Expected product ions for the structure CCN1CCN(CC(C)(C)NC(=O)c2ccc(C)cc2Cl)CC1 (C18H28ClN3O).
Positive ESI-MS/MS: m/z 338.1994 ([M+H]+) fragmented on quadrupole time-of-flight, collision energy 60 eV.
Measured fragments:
strong (>30%): 153.011 [C8H6ClO+] 125.016 [C7H6Cl+]
medium (5-30%): 152.027 [C8H7ClN+] 170.038 [C8H9ClNO+] 116.050 [C8H6N+] 89.039 [C7H5+] 84.082 [C5H10N+] 127.032 [C7H8Cl+] 91.055 [C7H7+]
weak (<5%): 97.076 [C5H9N2+] 99.000 224.085 [C12H15ClNO+]
